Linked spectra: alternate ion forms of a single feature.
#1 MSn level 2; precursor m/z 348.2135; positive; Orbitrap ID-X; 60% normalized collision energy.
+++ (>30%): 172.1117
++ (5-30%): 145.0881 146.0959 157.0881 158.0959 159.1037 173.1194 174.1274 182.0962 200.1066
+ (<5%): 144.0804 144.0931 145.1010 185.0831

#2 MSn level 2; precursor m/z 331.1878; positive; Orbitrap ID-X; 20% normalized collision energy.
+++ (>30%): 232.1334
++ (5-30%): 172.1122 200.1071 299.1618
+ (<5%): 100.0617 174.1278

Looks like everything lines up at 330.1797 from 348.2135 as [M+NH4]+; 330.1805 from 331.1878 as [M+H]+ neutral.
1. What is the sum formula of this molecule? C16H22N6O2
2. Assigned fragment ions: from the [M+H]+ precursor, 299.1618 C15H19N6O+; 232.1334 C14H18NO2+; 200.1071 C13H14NO+; 172.1122 C12H14N+
3. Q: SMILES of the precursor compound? COC(=O)N1CCCC(Nc2nnn(C)n2)c2cc(C)cc(C)c21
